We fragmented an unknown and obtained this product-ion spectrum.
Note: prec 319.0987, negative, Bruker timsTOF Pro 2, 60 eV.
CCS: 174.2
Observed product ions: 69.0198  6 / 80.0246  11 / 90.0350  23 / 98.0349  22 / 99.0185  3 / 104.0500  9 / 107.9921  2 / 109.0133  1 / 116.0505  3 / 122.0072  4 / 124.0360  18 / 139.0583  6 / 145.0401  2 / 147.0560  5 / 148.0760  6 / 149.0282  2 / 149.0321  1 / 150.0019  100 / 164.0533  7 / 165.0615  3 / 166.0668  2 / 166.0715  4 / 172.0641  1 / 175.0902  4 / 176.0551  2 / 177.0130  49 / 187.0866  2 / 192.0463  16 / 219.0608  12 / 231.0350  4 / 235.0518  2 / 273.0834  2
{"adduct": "[M-H]-", "formula": "C13H16N6O2S", "smiles": "CC1CCc2c(sc(NC(=O)Cn3cnnn3)c2C(N)=O)C1"}
